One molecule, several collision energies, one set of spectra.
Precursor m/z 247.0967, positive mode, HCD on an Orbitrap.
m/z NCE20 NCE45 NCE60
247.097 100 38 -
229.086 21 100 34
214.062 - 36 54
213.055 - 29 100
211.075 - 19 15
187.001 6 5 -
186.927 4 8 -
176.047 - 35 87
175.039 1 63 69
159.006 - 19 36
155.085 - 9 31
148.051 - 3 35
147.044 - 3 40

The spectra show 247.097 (C14H15O4+) as the strongest signal at low energy, with 213.055 (C13H9O3+) taking its place at high energy.
1. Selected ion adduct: [M+H]+
2. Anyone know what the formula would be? C14H14O4
3. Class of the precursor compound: Phenylpropanoids and polyketides > Coumarins and derivatives > Pyranocoumarins
4. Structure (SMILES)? CC1(C)Oc2cc3oc(=O)ccc3cc2CC1O
5. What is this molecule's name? Decursinol, (-)-
6. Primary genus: Angelica
